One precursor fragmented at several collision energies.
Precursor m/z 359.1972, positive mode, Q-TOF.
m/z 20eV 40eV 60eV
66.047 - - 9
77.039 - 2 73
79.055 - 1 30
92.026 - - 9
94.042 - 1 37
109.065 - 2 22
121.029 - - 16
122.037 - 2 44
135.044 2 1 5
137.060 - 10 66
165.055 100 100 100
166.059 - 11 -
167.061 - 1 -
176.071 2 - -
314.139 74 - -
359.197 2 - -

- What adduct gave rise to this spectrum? [M+H]+
- Fragment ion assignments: 314.139 C18H20NO4+, 165.055 C9H9O3+, 137.060 C8H9O2+, 122.037 C7H6O2+, 121.029 C7H5O2+, 109.065 C7H9O+, 94.042 C6H6O+, 79.055 C6H7+
- Top-ranked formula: C20H26N2O4
- Putative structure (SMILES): CN(C)C(CNC(=O)c1ccc(OC)c(OC)c1)c1ccc(OC)cc1
